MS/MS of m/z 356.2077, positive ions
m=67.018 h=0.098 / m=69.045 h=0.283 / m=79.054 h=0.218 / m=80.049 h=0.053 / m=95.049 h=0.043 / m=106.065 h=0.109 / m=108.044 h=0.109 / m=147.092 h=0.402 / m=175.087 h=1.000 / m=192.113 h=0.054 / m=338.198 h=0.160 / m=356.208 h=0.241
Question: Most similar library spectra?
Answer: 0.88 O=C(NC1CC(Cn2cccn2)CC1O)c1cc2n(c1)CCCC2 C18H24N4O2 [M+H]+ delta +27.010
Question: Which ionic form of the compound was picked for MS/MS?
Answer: [M+H]+
Question: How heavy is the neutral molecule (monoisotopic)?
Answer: 355.2008
Question: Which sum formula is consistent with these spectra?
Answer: C19H25N5O2
Question: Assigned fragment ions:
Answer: 175.087 C10H11N2O+; 147.092 C9H11N2+; 69.045 C3H5N2+
Question: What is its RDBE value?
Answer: 10
Question: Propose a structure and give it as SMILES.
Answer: Cc1nc(C2CC2)nc(C)c1C(=O)NC1CC(Cn2cccn2)CC1O
Question: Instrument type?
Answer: Orbitrap ID-X
Question: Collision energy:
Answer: merged NCE 20/30/60
